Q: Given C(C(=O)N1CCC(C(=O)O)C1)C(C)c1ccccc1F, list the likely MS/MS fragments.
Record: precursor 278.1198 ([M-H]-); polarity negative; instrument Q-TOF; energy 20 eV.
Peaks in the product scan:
strong (>30%): 114.056 [C5H8NO2-] 160.077 [C10H10NO-] 278.120 [C15H17FNO3-]
medium (5-30%): 144.045 [C9H6NO-] 214.124 [C14H16NO-]
weak (<5%): 158.061 [C10H8NO-] 198.092 [C13H12NO-]
